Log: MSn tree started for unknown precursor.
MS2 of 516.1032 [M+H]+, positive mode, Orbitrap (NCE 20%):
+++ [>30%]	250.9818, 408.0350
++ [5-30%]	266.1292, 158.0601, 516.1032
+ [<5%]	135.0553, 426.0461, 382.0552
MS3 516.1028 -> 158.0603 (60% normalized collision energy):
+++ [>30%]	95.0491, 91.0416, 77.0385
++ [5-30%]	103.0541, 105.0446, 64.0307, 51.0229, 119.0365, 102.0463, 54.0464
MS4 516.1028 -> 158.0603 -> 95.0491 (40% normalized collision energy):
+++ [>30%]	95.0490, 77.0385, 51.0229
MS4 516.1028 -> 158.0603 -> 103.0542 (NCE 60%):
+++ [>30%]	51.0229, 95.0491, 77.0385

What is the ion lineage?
C26H23BrN5O2+ -(C16H15BrN4O)-> C10H8NO+ -(C2HNO)-> C8H7+
formula: C26H22BrN5O2
smiles: C#CCN(Cc1cc2c(=O)nc(C)[nH]c2cc1Br)c1ccc(C(=O)NCc2cccnc2)cc1
